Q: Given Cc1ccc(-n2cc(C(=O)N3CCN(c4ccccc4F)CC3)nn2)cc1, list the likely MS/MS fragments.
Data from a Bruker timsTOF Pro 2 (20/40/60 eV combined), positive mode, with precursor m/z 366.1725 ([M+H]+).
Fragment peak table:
# s, > 30 %
160.076
# m, 5–30 %
158.061, 179.098 [C10H12FN2+], 158.097, 117.058, 91.055 [C7H7+], 130.066, 143.073, 132.081, 122.041 [C7H5FN+], 366.172 [C20H21FN5O+]
# w, ≤ 5 %
138.072 [C8H9FN+], 227.118, 207.093 [C11H12FN2O+], 181.114 [C10H14FN2+], 144.081 [C10H10N+]
CCS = 195.1
